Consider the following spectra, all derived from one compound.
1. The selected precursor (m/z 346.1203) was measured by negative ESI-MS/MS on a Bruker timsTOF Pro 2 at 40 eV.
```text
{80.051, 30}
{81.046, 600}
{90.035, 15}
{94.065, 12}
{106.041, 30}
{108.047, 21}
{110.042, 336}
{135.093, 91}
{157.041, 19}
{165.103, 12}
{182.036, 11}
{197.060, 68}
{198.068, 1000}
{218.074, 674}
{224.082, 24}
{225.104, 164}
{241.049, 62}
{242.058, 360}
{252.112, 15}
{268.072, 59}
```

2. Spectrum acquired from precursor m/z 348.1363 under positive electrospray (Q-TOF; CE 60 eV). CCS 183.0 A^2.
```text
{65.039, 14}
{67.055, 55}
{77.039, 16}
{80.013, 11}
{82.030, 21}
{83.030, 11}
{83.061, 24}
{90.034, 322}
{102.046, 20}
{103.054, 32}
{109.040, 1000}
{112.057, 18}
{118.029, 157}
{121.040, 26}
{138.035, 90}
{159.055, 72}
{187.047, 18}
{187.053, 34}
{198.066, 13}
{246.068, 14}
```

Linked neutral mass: 347.1276 from 346.1203 as [M-H]-; 347.1290 from 348.1363 as [M+H]+
Provide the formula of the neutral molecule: C17H18FN3O4. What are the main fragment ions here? from the [M+H]+ precursor, 159.055 C9H7N2O+; 138.035 C7H5FNO+; 118.029 C7H4NO+; 109.040 C5H5N2O+; 90.034 C6H4N+. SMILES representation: Cc1c(C(=O)Nc2cc(C(=O)O)ccc2F)cnn1C1CCOCC1.
